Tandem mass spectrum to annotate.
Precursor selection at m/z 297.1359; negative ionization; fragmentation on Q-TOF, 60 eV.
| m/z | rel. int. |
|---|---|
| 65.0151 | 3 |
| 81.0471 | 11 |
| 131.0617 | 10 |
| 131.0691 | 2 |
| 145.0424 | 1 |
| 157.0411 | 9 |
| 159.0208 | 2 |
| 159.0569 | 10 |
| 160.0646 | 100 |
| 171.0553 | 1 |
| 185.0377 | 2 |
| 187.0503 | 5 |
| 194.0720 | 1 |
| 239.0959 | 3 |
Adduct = [M-H]-
Precursor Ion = C16H17N4O2-
Formula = C16H18N4O2
Groups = amide, lactam, benzene ring, pyrazole
Smiles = CCN1C(=O)CCc2cc(NC(=O)c3cnn(C)c3)ccc21
